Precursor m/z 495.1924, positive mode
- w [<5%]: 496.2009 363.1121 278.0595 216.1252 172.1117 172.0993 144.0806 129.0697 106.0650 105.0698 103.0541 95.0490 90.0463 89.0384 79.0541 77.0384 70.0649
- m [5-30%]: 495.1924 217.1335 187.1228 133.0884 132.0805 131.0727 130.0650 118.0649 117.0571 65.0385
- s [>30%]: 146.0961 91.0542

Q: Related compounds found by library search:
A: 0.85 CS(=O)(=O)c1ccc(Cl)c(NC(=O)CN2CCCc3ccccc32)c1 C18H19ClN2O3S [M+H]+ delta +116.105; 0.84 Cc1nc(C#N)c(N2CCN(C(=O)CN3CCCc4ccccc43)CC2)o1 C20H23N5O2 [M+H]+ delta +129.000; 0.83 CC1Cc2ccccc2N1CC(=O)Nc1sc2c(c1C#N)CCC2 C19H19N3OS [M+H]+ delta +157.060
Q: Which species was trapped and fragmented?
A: [M]+
Q: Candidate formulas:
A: C20H27ClF5N7 (-1.4 ppm), C25H29N5O4S (-2.2 ppm), C12H28ClF6N9O3 (+4.4 ppm), C18H26F5N9S (-4.6 ppm), C22H36ClFNO6P (-4.7 ppm); 142 CHNOPSFCl formulas within 5 ppm
Q: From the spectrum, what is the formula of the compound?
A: C25H29N5O4S
Q: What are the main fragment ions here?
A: 146.0961 C10H12N+; 131.0727 C9H9N+; 130.0650 C9H8N+; 118.0649 C8H8N+; 91.0542 C7H7+
Q: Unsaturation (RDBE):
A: 14
Q: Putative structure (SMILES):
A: o1c(C(=O)NCCCN2CCCc3ccccc32)nnc1-c1ccc(S(=O)(=O)N2CCCC2)cc1
Q: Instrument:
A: Orbitrap ID-X, MSn scans merged into one pseudo-MS2
Q: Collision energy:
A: merged NCE 20/30/40/60
